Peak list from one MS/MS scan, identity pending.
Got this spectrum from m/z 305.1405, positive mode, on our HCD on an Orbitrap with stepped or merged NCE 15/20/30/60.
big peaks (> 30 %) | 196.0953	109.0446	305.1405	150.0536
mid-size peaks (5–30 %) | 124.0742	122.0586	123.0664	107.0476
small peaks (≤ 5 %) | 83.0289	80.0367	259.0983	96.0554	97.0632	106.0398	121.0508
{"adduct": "[M+H]+", "neutral_mass": "304.1336", "formula": "C15H17FN4O2", "rdbe": "9", "class": "Benzene and substituted derivatives / Benzylamines", "name": "Flupirtine", "smiles": "CCOC(=O)Nc1ccc(NCc2ccc(F)cc2)nc1N"}
